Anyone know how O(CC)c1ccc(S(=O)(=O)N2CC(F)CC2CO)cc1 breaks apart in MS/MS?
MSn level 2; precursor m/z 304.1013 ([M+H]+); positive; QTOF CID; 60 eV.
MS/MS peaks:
```
77.039(100)
91.054(55)
82.065(40)
109.029(37)
81.034(32)
65.039(26)
92.027(24)
102.072(24)
80.050(15)
121.065(8)
88.056(6)
103.055(6)
```
